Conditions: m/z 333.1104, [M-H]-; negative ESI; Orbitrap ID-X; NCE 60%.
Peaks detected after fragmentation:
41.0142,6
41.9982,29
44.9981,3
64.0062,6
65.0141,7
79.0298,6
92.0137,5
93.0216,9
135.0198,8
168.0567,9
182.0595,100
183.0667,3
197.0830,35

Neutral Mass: 334.1178
Precursor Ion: C17H13N6O2-
Fragments: 197.0830 C11H9N4-, 182.0595 C10H6N4-, 168.0567 C10H6N3-, 135.0198 C6H3N2O2-, 92.0137 C5H2NO-, 41.9982 CNO-
Diagnostic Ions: 41.9982 = cyanate
Formula: C17H14N6O2
Rdbe: 14
Groups: amide, phenol, benzene ring, pyridine, pyrazole
Smiles: Cn1nc(-c2ccccc2)c2c(NC(=O)c3cncc(O)c3)[nH]nc21
